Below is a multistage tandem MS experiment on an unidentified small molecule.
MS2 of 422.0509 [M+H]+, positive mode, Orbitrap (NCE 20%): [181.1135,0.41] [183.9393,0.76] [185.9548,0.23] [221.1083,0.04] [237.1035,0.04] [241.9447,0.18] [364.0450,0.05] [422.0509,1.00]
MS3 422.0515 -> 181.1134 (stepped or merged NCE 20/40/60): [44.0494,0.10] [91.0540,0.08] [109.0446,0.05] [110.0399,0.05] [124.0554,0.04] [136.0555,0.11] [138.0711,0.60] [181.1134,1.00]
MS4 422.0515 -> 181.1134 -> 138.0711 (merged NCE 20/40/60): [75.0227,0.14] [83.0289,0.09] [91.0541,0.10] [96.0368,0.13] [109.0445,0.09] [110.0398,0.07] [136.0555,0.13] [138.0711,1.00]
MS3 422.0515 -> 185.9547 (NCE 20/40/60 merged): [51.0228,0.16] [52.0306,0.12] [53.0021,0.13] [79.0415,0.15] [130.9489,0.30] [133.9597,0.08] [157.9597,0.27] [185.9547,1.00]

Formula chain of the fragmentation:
C18H18BrFN3O3+ -(C8H4BrNO3)-> C10H14FN2+ -(C2H5N)-> C8H9FN+
C18H18BrFN3O3+ -(C12H13FN2O2)-> C6H5BrNO+
FORMULA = C18H17BrFN3O3
SMILES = O=C(OCC(=O)N1CCN(c2ccc(F)cc2)CC1)c1cncc(Br)c1
